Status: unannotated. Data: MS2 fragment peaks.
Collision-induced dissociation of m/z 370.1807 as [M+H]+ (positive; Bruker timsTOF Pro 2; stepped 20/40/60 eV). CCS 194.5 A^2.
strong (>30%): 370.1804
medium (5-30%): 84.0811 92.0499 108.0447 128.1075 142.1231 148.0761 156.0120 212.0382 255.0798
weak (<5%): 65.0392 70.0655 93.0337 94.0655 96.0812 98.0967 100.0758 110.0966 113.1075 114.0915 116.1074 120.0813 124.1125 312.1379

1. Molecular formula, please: C17H27N3O4S
2. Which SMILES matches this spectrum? CCC(=O)Nc1ccc(S(=O)(=O)NCCN2CC(C)OC(C)C2)cc1
